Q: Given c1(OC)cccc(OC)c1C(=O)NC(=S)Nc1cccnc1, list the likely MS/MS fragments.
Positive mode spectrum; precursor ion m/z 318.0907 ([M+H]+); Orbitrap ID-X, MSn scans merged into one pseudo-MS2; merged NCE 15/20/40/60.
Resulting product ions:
strong (>30%): 79.042 [C5H5N+] 107.013 122.036 [C7H6O2+] 137.017 [C6H5N2S+] 165.055 [C9H9O3+] 182.081 [C9H12NO3+]
medium (5-30%): 51.023 52.031 55.018 95.049 [C6H7O+] 150.031 [C8H6O3+] 168.042 318.091 [C15H16N3O3S+]
weak (<5%): 50.015 75.023 [C6H3+] 77.038 [C6H5+] 92.026 [C6H4O+]
